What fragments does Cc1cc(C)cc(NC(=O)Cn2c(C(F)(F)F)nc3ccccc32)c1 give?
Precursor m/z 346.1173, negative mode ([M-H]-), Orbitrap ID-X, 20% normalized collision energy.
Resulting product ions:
High [30-100%] | 185.0334 [C8H4F3N2-]	346.1175 [C18H15F3N3O-]
Mid [5-30%] | 68.9958 [CF3-]	199.0491 [C9H6F3N2-]	217.0597
Low [0-5%] | 147.0567
